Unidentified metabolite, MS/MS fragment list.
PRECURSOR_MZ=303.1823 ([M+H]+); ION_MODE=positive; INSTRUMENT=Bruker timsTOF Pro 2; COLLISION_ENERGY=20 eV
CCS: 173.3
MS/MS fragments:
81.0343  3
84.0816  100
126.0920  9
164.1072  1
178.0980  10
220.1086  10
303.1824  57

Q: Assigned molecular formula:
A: C16H22N4O2
Q: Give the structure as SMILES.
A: CCN(Cc1ccoc1)C(=O)c1ccn(C2CCCNC2)n1
